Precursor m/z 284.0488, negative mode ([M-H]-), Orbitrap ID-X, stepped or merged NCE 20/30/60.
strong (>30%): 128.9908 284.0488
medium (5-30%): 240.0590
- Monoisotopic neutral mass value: 285.0568
- What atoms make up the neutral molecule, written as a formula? C13H13ClFNO3
- Which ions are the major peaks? 240.0590 C12H12ClFNO-; 128.9908 C6H3ClF-
- Proposed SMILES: O=C(O)C1CCCN(C(=O)c2cc(Cl)ccc2F)C1
